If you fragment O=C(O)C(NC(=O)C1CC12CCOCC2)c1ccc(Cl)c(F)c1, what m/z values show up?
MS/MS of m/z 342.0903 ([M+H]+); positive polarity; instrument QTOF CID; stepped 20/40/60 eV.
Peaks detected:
77.039 : 71;
91.054 : 67;
93.070 : 100;
139.076 : 72
Collision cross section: 178.5
